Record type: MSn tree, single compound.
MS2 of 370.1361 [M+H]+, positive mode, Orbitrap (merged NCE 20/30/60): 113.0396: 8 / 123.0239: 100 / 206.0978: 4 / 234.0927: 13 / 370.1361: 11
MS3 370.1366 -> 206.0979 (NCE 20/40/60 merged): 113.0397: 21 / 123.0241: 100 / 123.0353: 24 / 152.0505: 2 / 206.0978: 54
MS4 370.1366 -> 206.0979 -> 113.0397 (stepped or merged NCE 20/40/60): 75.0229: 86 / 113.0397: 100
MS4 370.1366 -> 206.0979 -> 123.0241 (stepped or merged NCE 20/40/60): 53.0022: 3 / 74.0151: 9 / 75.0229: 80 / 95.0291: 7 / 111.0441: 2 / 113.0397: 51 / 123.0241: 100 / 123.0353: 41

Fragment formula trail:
C20H18F2N3O2+ -(C8H5FN2O)-> C12H13FNO+ -(C5H9N)-> C7H4FO+
Top-ranked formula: C20H17F2N3O2
2D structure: O=C(c1ccc(F)cc1)N1CCCC(c2nc(-c3ccc(F)cc3)no2)C1
What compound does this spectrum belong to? (R)-ADX-47273
